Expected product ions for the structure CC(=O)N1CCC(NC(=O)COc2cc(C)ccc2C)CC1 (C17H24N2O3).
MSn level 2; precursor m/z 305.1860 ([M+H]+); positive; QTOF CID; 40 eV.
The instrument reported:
over 30% at m/z 84.0815 / 105.0703 / 135.0807.
5 to 30% at m/z 126.0918 / 107.0860 / 103.0553.
up to 5% at m/z 141.1021 / 77.0400 / 125.0845 / 82.0655 / 83.0738 / 264.1781 / 123.0790 / 79.0554.
Ion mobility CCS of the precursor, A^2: 175.4
